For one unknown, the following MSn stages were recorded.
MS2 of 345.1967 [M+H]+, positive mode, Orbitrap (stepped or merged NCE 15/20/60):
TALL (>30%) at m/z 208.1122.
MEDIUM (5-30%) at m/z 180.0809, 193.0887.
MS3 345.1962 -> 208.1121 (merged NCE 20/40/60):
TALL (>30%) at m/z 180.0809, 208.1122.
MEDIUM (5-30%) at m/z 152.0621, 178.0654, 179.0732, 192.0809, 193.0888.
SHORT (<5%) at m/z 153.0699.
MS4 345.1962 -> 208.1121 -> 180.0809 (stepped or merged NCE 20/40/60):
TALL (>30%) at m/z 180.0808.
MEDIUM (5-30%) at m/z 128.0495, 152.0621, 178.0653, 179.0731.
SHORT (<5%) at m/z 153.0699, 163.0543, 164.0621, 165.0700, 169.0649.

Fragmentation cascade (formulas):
C23H25N2O+ -(C8H11NO)-> C15H14N+ -(C2H4)-> C13H10N+
{"formula": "C23H24N2O", "smiles": "c1cccc(CNCc2ccc3c(c2)c2ccccc2n3CC)c1OC", "name": "HLCL-61"}
